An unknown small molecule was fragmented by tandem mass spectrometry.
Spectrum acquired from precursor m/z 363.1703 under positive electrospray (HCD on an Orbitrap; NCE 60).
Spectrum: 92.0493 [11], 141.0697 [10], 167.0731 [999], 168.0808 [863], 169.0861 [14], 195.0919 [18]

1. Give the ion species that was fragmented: [M+H]+
2. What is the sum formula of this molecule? C22H22N2O3
3. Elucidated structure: COc1cc(C=NN(c2ccccc2)c2ccccc2)cc(OC)c1OC
